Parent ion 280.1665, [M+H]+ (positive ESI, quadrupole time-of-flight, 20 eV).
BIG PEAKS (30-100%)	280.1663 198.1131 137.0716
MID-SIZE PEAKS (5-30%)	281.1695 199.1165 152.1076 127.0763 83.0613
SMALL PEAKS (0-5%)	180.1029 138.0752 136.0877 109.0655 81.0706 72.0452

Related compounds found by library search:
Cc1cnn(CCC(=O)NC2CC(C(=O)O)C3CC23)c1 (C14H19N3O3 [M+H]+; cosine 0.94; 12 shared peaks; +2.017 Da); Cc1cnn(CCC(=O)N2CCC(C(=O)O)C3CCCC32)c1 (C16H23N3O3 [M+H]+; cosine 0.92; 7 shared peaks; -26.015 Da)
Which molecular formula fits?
C14H21N3O3
Major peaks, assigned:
198.1131 C10H16NO3+; 152.1076 C9H14NO+; 137.0716 C7H9N2O+; 127.0763 C7H11O2+; 83.0613 C4H7N2+
What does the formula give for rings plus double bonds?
6
List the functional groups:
carboxylic acid; amide; pyrazole
Putative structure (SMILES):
n1cc(C)cn1CCC(=O)NC1CCC(C(=O)O)CC1
